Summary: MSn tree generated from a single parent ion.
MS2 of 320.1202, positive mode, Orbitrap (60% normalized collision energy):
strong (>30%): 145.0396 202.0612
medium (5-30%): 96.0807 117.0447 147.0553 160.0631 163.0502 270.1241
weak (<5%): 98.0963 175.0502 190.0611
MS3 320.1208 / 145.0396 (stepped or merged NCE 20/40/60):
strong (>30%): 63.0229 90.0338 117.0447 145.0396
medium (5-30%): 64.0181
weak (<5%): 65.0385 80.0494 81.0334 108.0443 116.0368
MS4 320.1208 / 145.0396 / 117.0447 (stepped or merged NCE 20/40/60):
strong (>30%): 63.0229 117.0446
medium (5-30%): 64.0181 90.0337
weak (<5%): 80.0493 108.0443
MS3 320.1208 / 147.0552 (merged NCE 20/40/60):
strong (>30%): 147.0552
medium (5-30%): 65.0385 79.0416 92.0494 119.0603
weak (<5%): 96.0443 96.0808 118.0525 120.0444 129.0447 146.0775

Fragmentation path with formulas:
C16H16F2N3O2+, minus C8H11F2NO gives C8H5N2O+, minus CO gives C7H5N2+
C16H16F2N3O2+, minus C8H9F2NO gives C8H7N2O+
1. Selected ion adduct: [M+H]+
2. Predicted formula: C16H15F2N3O2
3. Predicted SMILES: O=C(c1cc2ccncc2c(=O)[nH]1)N1CCC2(CC1)CC2(F)F
4. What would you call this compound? 3-{1,1-difluoro-6-azaspiro[2.5]octane-6-carbonyl}-2,7-naphthyridin-1-ol
